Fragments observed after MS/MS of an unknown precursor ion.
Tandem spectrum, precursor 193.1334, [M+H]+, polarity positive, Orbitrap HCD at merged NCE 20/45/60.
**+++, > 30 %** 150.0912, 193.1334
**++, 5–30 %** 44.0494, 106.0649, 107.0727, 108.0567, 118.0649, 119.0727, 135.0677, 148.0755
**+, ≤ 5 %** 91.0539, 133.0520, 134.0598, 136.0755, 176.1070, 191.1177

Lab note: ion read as [M+H]+, so M = 193.1334 - 1.0073 = 192.1261 Da.
Formula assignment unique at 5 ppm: C11H16N2O (err -0.7 ppm, RDBE 5).
The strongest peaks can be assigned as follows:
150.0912 C9H12NO+, loss of C2H5N
148.0755 C9H10NO+, loss of C2H7N
135.0677 C8H9NO+, loss of C3H8N
119.0727 C8H9N+, loss of C3H8NO
118.0649 C8H8N+, loss of C3H9NO
108.0567 C7H8O+, loss of C4H9N2
107.0727 C7H9N+, loss of C4H8NO
106.0649 C7H8N+, loss of C4H9NO
44.0494 C2H6N+, loss of C9H11NO
Substructure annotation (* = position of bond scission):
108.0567 *c1cccc(OC)c1
This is 1-(3-Methoxyphenyl)piperazine (C11H16N2O): C1CN(c2cccc(OC)c2)CCN1
